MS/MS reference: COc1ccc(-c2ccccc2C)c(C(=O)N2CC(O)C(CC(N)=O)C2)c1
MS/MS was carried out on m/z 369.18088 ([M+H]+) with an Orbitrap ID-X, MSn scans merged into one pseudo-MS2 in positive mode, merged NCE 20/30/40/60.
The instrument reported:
data <- data.frame(mz_array = c(68.04937, 126.04636, 127.08648, 139.05421, 150.04638, 152.06198, 153.06978, 154.07759, 165.06984, 166.07767, 167.04916, 181.06481, 182.07261, 197.09600, 210.06755, 225.09108),
  intensity_array = c(4, 3, 13, 5, 9, 25, 29, 13, 22, 9, 4, 16, 40, 16, 12, 100),
  label = c("C4H6N+", NA, "C6H11N2O+", NA, NA, "C12H8+", "C12H9+", "C12H10+", "C13H9+", "C13H10+", NA, "C13H9O+", "C13H10O+", "C14H13O+", "C14H10O2+", "C15H13O2+"))
